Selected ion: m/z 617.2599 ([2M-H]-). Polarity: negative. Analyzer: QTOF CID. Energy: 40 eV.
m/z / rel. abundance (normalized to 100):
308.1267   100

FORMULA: C15H15N7O
FRAGMENTS: 308.1267 C15H14N7O-
RDBE: 12
